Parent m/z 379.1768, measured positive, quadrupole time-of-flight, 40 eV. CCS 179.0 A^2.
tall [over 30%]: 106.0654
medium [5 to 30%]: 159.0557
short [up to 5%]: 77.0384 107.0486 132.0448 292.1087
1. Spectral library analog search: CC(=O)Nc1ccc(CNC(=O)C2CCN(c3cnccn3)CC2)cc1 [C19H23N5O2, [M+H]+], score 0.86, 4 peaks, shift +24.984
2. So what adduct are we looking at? [M+H]+
3. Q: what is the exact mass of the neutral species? 378.1692
4. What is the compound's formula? C21H22N4O3
5. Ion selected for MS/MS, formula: C21H23N4O3+
6. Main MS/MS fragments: 292.1087 C17H14N3O2+, 159.0557 C9H7N2O+, 132.0448 C8H6NO+, 106.0654 C7H8N+
7. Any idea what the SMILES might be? N1(Cc2ccc(NC(=O)Cc3n[nH]c(=O)c4ccccc34)cc2)CCOCC1
